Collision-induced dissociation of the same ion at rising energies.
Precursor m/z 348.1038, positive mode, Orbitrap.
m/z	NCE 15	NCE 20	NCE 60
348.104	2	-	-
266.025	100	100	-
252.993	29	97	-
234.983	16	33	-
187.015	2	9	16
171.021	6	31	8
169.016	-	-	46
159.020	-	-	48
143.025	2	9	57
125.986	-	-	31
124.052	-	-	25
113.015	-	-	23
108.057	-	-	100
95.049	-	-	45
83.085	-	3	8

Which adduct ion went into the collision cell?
[M+H]+
Neutral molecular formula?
C15H22ClNO4S
Identify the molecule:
4-chloro-N-cyclohexyl-2,5-dimethoxy-N-methylbenzenesulfonamide
Write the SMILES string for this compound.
COc1cc(S(=O)(=O)N(C)C2CCCCC2)c(OC)cc1Cl
